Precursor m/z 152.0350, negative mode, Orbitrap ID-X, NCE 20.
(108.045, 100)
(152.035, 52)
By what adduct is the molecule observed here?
[M-H]-
Which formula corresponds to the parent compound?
C7H7NO3
Major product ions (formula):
108.045 C6H6NO-
State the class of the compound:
Benzenoids > Benzene and substituted derivatives > Benzoic acids and derivatives
Which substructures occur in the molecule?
carboxylic acid, phenol, aniline nitrogen, benzene ring
Record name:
5-Aminosalicylic acid
Report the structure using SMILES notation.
Nc1ccc(O)c(C(=O)O)c1
